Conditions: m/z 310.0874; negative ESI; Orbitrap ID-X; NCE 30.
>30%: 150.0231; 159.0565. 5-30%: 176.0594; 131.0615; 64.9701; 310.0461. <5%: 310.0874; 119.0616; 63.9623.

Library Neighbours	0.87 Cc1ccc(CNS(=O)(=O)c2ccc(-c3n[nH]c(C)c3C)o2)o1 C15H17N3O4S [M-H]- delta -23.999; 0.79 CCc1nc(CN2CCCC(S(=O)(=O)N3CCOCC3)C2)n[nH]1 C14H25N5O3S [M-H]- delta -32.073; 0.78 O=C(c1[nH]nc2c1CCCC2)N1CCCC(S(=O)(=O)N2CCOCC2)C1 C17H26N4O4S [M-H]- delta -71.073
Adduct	[M-H]-
Neutral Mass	311.0940
Formula	C13H17N3O4S
Fragments	159.0565 C9H7N2O-, 150.0231 C4H8NO3S-, 131.0615 C8H7N2-, 119.0616 C7H7N2-, 64.9701 HO2S-
Smiles	Cc1[nH]nc(-c2ccc(S(=O)(=O)N3CCOCC3)o2)c1C
Name	4-{[5-(3,4-DIMETHYL-1H-PYRAZOL-5-YL)FURAN-2-YL]SULFONYL}MORPHOLINE
